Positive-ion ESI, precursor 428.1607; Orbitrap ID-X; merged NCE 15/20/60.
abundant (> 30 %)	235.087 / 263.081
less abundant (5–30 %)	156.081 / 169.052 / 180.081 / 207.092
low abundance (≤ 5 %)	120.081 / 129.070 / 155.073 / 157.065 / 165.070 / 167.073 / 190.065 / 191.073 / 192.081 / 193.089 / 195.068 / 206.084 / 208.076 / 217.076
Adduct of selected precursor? [M+H]+. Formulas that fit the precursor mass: C25H21N3O4 (+0.5 ppm), C21H25F3NO3P (+2.4 ppm), C20H30ClN3OS2 (+3.6 ppm), C18H32ClFNO3PS (+5.0 ppm), C11H28Cl2FN7O5 (+5.0 ppm); 90 CHNOPSFCl formulas within 5 ppm. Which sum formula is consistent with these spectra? C25H21N3O4. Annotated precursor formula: C25H22N3O4+. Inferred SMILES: O=C(Cn1nc(-c2cccc3ccccc23)ccc1=O)NC(Cc1ccccc1)C(=O)O.
